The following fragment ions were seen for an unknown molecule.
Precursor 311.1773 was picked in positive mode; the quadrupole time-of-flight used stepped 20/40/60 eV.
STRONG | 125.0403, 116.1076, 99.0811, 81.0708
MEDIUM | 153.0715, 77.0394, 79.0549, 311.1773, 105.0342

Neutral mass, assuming [M+H]+: 311.1773 - 1.0073 = 310.1700 Da.
Of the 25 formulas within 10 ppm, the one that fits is C16H23FN2O3 (+2.4 ppm, RDBE 6).
Top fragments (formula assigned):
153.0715 C9H10FO+, loss of C7H14N2O2
125.0403 C7H6FO+, loss of C9H18N2O2
116.1076 C6H14NO+, loss of C10H10FNO2
99.0811 C6H11O+, loss of C10H13FN2O2
81.0708 C6H9+, loss of C10H15FN2O3
Substructure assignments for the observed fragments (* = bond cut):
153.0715 *Cc1ccc(OCC)c(F)c1
116.1076 *NC1CCCOCC1
99.0811 *C1CCCOCC1
Output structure CCOc1ccc(CNC(=O)NC2CCCOCC2)cc1F, formula C16H23FN2O3.
